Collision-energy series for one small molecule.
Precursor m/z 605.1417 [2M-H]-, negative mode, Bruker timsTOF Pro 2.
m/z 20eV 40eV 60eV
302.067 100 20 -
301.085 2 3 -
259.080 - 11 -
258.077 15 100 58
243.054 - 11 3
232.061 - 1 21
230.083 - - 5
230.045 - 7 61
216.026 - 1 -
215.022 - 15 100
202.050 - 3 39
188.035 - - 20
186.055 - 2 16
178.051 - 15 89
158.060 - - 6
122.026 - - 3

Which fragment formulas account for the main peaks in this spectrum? 302.067 C15H12NO6-, 258.077 C14H12NO4-, 232.061 C12H10NO4-, 230.045 C12H8NO4-, 202.050 C11H8NO3-, 186.055 C11H8NO2-, 178.051 C9H8NO3-
Chemical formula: C15H13NO6
Tentative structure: O1CCOc2cc(C(=O)NCc3ccc(C(=O)O)o3)ccc21
